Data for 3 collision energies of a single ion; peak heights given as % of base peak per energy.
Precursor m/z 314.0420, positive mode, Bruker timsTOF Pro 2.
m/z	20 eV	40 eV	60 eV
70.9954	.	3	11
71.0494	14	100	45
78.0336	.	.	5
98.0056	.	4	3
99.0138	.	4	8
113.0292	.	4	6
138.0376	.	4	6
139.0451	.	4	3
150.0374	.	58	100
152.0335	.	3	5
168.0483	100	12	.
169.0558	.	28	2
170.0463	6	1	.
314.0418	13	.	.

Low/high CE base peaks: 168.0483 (C8H10NOS+) / 150.0374 (C8H8NS+).
Note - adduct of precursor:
[M+H]+
Elemental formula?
C14H13ClFNO2S
Structure, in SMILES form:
c1sc(C2CCCO2)nc1COc1cc(F)ccc1Cl
